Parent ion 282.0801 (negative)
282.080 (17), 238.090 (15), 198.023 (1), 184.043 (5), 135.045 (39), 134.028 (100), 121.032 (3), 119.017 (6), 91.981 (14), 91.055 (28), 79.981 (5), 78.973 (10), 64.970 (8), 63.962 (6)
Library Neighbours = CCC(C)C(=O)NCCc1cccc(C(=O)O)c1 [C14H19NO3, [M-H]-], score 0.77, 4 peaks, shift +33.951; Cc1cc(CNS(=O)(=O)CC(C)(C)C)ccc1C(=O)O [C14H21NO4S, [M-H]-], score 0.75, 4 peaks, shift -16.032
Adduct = [M-H]-
Neutral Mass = 283.0878
Formula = C13H17NO4S
Rdbe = 6
Smiles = O=C(O)c1cccc(CCNS(=O)(=O)CC2CC2)c1
Instrument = Orbitrap ID-X
Collision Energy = NCE 30
